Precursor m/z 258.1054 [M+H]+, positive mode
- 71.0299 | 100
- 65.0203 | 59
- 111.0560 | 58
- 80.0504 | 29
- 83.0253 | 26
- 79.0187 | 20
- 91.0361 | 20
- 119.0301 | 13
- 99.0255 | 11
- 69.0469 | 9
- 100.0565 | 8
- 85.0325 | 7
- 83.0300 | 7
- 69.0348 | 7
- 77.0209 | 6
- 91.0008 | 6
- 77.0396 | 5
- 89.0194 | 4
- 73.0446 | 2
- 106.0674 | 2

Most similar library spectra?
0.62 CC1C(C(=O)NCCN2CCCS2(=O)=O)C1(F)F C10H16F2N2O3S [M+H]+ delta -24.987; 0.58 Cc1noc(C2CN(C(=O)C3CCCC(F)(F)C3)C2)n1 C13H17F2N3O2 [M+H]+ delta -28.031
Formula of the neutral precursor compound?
C11H13F2N3O2
Exercise: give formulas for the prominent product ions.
119.0301 C5H5F2O+; 100.0565 C5H7FN+; 91.0361 C4H5F2+; 71.0299 C4H4F+; 65.0203 C2H3F2+
RDB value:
6
Structure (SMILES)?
C1(C(=O)N2CC(c3nc(C)no3)C2)C(C)C1(F)F
Chemical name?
5-[1-(2,2-difluoro-3-methylcyclopropanecarbonyl)azetidin-3-yl]-3-methyl-1,2,4-oxadiazole
Instrument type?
Bruker timsTOF Pro 2
CE:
60 eV
Collision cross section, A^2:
157.4
